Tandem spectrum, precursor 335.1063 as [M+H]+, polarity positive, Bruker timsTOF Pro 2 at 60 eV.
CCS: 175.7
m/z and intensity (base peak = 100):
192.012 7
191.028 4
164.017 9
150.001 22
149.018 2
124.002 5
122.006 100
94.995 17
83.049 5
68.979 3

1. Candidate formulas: C16H18N2O4S (+0.9 ppm), C17H11FN6O (+3.6 ppm), C14H17F3N2O2S (+8.2 ppm); 85 CHNOPSFCl formulas within 10 ppm
2. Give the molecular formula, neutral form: C16H18N2O4S
3. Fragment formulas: 164.017 C8H6NOS+, 150.001 C7H4NOS+, 122.006 C6H4NS+
4. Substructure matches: amide, morpholine, thiophene
5. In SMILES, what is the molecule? Cc1oc(-c2cccs2)nc1C(=O)N1CCOCC12CCOC2
6. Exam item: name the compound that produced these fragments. 6-[5-methyl-2-(thiophen-2-yl)-1,3-oxazole-4-carbonyl]-2,9-dioxa-6-azaspiro[4.5]decane
